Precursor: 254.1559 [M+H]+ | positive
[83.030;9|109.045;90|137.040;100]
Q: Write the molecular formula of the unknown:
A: C14H20FNO2
Q: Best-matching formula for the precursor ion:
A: C14H21FNO2+
Q: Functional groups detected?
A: amide; alcohol; benzene ring; aryl fluoride
Q: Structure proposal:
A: Cc1cc(F)ccc1C(=O)NC(CO)CC(C)C
Q: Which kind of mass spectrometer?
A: Bruker timsTOF Pro 2
Q: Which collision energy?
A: 40 eV
Q: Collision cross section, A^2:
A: 159.8
